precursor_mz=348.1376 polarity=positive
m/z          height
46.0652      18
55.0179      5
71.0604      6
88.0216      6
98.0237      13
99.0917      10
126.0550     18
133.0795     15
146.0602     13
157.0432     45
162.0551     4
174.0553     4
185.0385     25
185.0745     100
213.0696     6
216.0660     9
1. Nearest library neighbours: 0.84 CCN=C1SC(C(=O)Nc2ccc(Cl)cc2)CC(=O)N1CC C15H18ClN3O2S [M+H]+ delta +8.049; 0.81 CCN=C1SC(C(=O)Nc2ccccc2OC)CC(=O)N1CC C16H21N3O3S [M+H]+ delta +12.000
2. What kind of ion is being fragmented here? [M+H]+
3. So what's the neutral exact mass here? 347.1304
4. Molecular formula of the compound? C17H21N3O3S
5. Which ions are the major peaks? 185.0745 C8H13N2OS+; 157.0432 C6H9N2OS+; 146.0602 C9H8NO+; 133.0795 C5H13N2S+; 126.0550 C6H8NO2+; 99.0917 C5H11N2+; 98.0237 C4H4NO2+; 46.0652 C2H8N+
6. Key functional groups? amide, lactam, ketone, thioether, benzene ring
7. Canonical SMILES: CCN=C1SC(CC(=O)Nc2ccc(C(C)=O)cc2)C(=O)N1CC
8. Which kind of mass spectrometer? Orbitrap ID-X
9. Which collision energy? NCE 45
